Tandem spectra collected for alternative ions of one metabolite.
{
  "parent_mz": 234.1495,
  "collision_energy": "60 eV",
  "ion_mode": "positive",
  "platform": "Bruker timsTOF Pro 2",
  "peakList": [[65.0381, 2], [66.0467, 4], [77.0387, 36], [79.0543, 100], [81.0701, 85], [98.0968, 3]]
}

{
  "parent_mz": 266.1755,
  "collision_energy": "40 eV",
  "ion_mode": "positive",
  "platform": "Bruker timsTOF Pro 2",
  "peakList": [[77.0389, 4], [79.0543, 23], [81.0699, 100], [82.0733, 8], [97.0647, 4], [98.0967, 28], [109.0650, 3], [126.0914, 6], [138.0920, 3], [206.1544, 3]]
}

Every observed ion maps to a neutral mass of 265.1684 from 234.1495 as [M+H-CH3OH]+, 265.1682 from 266.1755 as [M+H]+.
{"formula": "C15H23NO3", "fragments": "from the [M+H]+ precursor, 126.0914 C7H12NO+, 98.0967 C6H12N+, 81.0699 C6H9+, 79.0543 C6H7+, 77.0389 C6H5+", "name": "methyl 1-{[(cyclohex-3-en-1-yl)formamido]methyl}cyclopentane-1-carboxylate", "smiles": "COC(=O)C1(CNC(=O)C2CC=CCC2)CCCC1"}
